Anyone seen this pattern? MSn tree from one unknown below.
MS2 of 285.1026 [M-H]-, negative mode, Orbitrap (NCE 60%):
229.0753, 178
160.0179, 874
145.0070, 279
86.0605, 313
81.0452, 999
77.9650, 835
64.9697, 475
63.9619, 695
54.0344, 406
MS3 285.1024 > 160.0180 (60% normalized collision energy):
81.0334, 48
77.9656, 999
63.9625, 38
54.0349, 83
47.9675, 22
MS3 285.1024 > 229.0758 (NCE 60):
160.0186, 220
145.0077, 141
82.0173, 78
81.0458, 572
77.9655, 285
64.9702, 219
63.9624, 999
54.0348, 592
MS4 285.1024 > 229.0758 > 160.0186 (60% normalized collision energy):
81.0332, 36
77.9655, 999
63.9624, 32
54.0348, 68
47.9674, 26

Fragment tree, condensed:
C11H17N4O3S- -(C7H11NO)-> C4H6N3O2S-
C11H17N4O3S- -(C3H4O)-> C8H13N4O2S- -(C4H7N)-> C4H6N3O2S-
formula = C11H18N4O3S
smiles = CCC(=O)N1CCC(NS(=O)(=O)c2ccnn2C)C1
